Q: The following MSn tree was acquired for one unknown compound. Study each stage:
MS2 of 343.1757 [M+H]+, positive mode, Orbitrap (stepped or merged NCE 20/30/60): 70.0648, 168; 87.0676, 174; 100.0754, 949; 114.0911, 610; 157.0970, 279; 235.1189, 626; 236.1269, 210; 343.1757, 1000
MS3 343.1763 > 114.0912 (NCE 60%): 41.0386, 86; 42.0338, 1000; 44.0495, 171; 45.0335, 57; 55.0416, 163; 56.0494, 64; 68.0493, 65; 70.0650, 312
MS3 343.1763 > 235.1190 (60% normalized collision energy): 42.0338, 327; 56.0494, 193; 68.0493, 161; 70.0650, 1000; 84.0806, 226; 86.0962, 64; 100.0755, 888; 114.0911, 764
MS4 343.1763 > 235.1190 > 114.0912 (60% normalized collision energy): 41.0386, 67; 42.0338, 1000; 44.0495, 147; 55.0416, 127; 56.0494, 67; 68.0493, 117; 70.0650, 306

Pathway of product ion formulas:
C18H23N4O3+ -(C12H11N3O2)-> C6H12NO+
C18H23N4O3+ -(C7H8O)-> C11H15N4O2+ -(C5H3N3O)-> C6H12NO+
- So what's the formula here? C18H22N4O3
- 2D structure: c1(COc2ccccc2C)nc(C#N)c(NCCN2CCOCC2)o1
